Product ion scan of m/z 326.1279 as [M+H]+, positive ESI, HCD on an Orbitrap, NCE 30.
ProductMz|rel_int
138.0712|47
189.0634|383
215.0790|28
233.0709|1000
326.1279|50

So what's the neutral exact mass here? 325.1215. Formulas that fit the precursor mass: C14H12FN9 (+2.0 ppm), C21H15N3O (-2.7 ppm), C12H23NO7S (+3.4 ppm), C13H22ClF2N3S (+4.7 ppm); 21 CHNOPSFCl formulas within 5 ppm. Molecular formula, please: C21H15N3O. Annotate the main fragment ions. 233.0709 C15H9N2O+. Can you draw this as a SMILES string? N#Cc1ccc(C=Nc2ccccc2C(=O)Nc2ccccc2)cc1.
